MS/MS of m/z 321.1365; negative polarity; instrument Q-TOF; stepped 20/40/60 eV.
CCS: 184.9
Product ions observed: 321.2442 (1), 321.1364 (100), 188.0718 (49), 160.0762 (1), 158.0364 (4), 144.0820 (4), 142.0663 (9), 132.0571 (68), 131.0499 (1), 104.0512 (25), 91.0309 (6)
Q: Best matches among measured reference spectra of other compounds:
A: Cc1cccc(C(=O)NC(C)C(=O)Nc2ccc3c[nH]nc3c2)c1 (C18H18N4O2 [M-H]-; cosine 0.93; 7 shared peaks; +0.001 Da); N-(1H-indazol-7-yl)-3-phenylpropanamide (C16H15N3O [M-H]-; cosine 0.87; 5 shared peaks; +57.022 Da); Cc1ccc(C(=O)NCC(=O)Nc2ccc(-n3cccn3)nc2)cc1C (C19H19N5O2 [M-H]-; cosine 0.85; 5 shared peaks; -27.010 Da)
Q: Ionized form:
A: [M-H]-
Q: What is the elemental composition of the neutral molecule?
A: C18H18N4O2
Q: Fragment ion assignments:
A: 188.0718 C11H10NO2-; 144.0820 C10H10N-; 142.0663 C10H8N-; 132.0571 C7H6N3-; 104.0512 C7H6N-
Q: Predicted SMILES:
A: Cc1cccc(C)c1C(=O)NCC(=O)Nc1ccc2c[nH]nc2c1
